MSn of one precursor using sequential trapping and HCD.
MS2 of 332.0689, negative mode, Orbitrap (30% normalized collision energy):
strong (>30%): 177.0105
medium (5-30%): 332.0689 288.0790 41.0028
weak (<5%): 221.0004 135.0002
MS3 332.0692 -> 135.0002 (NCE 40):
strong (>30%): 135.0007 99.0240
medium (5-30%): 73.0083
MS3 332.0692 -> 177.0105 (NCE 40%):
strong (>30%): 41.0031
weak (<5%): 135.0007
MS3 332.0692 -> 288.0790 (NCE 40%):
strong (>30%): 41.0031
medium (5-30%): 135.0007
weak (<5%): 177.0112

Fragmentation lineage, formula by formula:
C17H15ClNO4- -(C7H9NO3)-> C10H6ClO-
C17H15ClNO4- -(CO2)-> C16H15ClNO2-
{"adduct": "[M-H]-", "formula": "C17H16ClNO4", "smiles": "O=C(O)C1CCCN(C(=O)c2ccc(-c3ccccc3Cl)o2)C1"}
